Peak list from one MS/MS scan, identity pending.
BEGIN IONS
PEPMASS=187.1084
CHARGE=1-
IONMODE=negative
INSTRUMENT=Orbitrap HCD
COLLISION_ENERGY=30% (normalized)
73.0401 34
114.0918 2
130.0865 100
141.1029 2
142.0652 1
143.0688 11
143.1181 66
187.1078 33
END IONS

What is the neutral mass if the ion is [M-H]-? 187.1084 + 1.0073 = 188.1157 Da.
Only C8H16N2O3 fits within 5 ppm (-2.2 ppm, RDBE 2).
Observed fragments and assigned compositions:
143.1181 C7H15N2O-, loss of carbon dioxide (CO2)
130.0865 C6H12NO2-, loss of C2H3NO
73.0401 C2H5N2O-, loss of C6H10O2
Fragment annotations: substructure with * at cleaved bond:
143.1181 *C(CC(C)C)NC(=O)CN
130.0865 *NC(CC(C)C)C(=O)O
73.0401 *NC(=O)CN
The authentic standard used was Glycyl-L-leucine, C8H16N2O3, SMILES CC(C)CC(NC(=O)CN)C(=O)O.
Which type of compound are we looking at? Organic acids and derivatives > Carboxylic acids and derivatives
